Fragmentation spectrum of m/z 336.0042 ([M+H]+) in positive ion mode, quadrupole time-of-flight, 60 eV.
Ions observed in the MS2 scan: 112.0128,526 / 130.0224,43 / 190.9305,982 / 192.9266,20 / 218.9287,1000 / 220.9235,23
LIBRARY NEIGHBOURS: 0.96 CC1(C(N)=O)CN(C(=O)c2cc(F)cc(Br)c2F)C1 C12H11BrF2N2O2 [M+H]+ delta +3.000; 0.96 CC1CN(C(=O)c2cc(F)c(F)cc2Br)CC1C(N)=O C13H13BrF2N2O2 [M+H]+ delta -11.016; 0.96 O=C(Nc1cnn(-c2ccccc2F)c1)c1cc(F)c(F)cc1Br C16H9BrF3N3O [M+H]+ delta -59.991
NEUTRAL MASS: 334.9969
FORMULA: C12H12BrF2NO3
SMILES: O=C(c1cc(F)cc(Br)c1F)N1CC(O)CC(O)C1
